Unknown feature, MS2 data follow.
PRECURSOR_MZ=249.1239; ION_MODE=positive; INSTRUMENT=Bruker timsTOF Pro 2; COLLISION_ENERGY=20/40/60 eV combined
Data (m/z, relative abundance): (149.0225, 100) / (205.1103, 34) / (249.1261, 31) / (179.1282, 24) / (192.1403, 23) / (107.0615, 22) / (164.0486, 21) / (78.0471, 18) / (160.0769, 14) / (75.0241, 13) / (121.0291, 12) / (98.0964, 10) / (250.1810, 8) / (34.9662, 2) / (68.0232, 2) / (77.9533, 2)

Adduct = [M+H]+
Formula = C13H16N2O3
Smiles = CC1CNCCN1C(=O)c1cccc(C(=O)O)c1
